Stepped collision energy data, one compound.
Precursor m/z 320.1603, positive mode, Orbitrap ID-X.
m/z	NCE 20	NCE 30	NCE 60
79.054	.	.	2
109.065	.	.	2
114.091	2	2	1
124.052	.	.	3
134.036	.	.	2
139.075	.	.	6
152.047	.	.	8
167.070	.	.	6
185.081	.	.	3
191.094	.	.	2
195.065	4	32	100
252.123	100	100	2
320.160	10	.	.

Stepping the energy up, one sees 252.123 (C13H18NO4+) lose its lead to 195.065 (C10H11O4+).
- How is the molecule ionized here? [M+H]+
- Which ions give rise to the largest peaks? 252.123 C13H18NO4+, 195.065 C10H11O4+
- MolecularFormula: C16H21N3O4
- Proposed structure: COc1cc(C(=O)NCCCn2ccnc2)cc(OC)c1OC
